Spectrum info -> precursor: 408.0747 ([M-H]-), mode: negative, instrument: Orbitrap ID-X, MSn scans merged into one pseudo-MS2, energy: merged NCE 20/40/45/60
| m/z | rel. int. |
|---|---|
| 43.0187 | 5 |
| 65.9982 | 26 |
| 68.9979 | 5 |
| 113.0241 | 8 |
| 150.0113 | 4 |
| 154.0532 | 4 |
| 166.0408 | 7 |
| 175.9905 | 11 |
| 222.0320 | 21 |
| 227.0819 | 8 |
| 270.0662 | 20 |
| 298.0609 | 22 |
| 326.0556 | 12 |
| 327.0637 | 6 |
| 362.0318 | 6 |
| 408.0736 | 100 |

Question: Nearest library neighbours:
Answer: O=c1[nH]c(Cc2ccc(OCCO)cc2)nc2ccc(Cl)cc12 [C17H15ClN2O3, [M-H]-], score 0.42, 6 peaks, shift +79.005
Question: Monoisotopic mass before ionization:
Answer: 409.0829
Question: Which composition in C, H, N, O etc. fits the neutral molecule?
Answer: C21H16ClN3O4
Question: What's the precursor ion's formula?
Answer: C21H15ClN3O4-
Question: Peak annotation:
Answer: 326.0556 C19H8N3O3-; 222.0320 C11H9ClNO2-; 175.9905 C9H3ClNO-
Question: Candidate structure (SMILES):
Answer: c1(C=C2C=Nc3ncccc32)oc(Nc2ccccc2Cl)c(C(=O)OCC)c1O
Question: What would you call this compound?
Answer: Cdc7-IN-1
